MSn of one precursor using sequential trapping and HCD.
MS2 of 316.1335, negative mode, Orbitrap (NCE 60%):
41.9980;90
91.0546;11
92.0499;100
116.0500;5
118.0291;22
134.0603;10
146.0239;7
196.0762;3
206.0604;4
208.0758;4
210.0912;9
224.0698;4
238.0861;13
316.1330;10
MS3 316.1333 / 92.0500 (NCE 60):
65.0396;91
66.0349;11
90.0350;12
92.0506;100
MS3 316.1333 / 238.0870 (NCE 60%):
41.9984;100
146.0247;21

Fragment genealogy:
C21H18NO2-, minus C15H12O2 gives C6H6N-
C21H18NO2-, minus C6H6 gives C15H12NO2-
What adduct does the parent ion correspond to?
[M-H]-
What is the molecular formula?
C21H19NO2
Compound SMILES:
Cc1ccc(C(=O)Nc2cccc(C(O)c3ccccc3)c2)cc1
